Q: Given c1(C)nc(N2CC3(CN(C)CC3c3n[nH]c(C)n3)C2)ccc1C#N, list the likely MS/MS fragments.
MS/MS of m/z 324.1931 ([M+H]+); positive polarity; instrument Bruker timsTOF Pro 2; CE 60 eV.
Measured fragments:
78.0341  11 "C5H4N+"; 80.0498  26 "C5H6N+"; 84.0560  9 "C3H6N3+"; 90.0342  37 "C6H4N+"; 92.0496  15 "C6H6N+"; 94.0654  12 "C6H8N+"; 96.0813  23 "C6H10N+"; 105.0450  12 "C6H5N2+"; 107.0633  19; 108.0813  19 "C7H10N+"; 117.0451  100 "C7H5N2+"; 119.0616  14 "C7H7N2+"; 134.0722  52 "C7H8N3+"; 136.0870  29 "C7H10N3+"; 146.0720  72 "C8H8N3+"; 148.0875  62 "C8H10N3+"; 183.0809  10 "C11H9N3+"; 184.0873  18 "C11H10N3+"; 196.0877  15 "C12H10N3+"; 198.1033  11 "C12H12N3+"
CCS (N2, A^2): 189.8
